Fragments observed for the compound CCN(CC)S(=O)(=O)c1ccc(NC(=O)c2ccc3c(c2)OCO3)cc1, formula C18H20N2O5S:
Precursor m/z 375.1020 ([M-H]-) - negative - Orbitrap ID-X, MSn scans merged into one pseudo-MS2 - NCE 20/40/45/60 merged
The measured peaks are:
41.9984:49%(CNO-) 94.0298:100% 122.0246:99%(C6H4NO2-) 134.0247:39%(C7H4NO2-) 239.0582:61%(C14H9NO3-) 242.0458:20% 255.0533:47% 375.1009:88%(C18H19N2O5S-)
